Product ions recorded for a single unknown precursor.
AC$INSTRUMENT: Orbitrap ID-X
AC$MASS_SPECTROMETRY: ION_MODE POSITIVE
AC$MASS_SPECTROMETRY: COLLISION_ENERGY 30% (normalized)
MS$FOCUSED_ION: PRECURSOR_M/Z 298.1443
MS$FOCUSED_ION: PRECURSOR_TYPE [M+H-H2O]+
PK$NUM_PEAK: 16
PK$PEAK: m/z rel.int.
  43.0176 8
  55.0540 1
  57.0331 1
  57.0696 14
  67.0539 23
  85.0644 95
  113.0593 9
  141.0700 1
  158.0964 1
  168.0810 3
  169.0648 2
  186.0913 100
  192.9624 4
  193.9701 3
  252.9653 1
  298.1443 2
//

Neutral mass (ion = [M+H-H2O]+): 298.1443 + 17.0033 = 315.1476 Da.
Against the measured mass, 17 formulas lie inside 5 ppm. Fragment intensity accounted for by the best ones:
C10H23ClFN5O3 +0.8 ppm, 96%
C9H23FN5O4P +1.3 ppm, 97%
C18H21NO4 +1.7 ppm, 97%
C8H19F2N7O4 +2.9 ppm, 97%
C10H25N3O6S +3.7 ppm, 96%
Candidate C18H21NO4 preferred (+1.7 ppm, RDBE 9); candidates such as C8H19F2N7O4 achieve the same coverage only with more heteroatom kinds.
Breaking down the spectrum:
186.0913 C12H12NO+, loss of C6H8O2
113.0593 C6H9O2+, loss of C12H11NO
85.0644 C5H9O+, loss of C13H11NO2
67.0539 C5H7+, loss of C13H13NO3
57.0696 C4H9+, loss of C14H11NO3; butyl cation
43.0176 C2H3O+, loss of C16H17NO2
With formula C18H21NO4, the structure that explains the spectrum is O=C(NCC(O)c1ccc(-c2ccco2)cc1)C1CCOCC1.
